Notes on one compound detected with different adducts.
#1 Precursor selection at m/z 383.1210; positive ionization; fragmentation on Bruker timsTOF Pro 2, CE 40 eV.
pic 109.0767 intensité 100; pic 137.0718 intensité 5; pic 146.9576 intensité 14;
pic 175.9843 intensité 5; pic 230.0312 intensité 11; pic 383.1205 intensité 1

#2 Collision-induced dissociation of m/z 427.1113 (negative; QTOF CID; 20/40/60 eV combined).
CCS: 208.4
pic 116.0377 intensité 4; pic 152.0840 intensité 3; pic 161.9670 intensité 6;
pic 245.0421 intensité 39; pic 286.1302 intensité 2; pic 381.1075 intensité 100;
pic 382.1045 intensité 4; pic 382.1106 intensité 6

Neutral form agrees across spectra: 382.1137 from 383.1210 as [M+H]+, 382.1131 from 427.1113 as [M+HCOO]-.
Question: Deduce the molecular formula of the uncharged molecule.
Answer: C16H22N4O3S2
Question: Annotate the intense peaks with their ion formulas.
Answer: from the [M+HCOO]- precursor, 381.1075 C16H21N4O3S2-, 245.0421 C9H13N2O2S2-, 161.9670 C4H4NO2S2-, 152.0840 C7H10N3O-
Question: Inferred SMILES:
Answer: Cc1nn(C)cc1CC(=O)NC1CCCN(S(=O)(=O)c2cccs2)C1
Question: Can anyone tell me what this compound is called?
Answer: 2-(1,3-dimethyl-1H-pyrazol-4-yl)-N-[(3R)-1-(thiophene-2-sulfonyl)piperidin-3-yl]acetamide
